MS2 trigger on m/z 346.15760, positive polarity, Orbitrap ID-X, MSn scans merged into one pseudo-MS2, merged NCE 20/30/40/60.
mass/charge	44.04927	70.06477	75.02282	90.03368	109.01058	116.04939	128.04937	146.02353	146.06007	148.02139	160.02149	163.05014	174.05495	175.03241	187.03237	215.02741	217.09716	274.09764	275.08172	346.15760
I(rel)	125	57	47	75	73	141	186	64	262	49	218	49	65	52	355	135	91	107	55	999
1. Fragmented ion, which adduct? [M+H]+
2. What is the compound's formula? C18H23N3O2S
3. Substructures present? ketone; benzene ring; thiazole
4. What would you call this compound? (Chimeric precursor selection)
5. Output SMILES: CCCCOCCCN1CC(=O)C(c2nc3ccccc3s2)=C1N
